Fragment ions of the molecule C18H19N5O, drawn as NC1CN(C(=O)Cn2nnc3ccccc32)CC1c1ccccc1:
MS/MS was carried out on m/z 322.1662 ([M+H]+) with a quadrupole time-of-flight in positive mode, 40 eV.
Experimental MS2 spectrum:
146.0972 100
129.0705 85
132.0814 74
117.0706 45
144.0815 33
104.0625 26
128.0626 19
115.0551 19
122.0606 17
91.0548 17
147.0567 16
CCS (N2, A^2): 180.4
